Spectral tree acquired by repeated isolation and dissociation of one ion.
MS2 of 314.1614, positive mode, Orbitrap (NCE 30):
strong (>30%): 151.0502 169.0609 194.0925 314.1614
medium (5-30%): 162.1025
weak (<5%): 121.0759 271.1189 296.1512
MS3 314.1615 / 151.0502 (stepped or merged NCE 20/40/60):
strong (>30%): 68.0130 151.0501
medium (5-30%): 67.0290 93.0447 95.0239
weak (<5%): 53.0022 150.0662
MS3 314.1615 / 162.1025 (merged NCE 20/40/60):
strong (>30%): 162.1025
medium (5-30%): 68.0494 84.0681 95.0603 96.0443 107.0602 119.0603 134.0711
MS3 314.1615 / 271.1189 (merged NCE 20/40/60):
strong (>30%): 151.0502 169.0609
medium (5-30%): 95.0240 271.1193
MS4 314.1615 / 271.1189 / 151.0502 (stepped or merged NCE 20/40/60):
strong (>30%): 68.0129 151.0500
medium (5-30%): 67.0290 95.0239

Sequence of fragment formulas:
C16H20N5O2+, minus C9H13N3 gives C7H7N2O2+
C16H20N5O2+, minus C7H8N2O2 gives C9H12N3+
C16H20N5O2+, minus C2H5N gives C14H15N4O2+, minus C7H8N2 gives C7H7N2O2+
1. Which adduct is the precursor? [M+H]+
2. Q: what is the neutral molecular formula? C16H19N5O2
3. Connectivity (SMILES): O=C(c1cc2n(n1)CCCO2)N1CCN(c2ccccn2)CC1
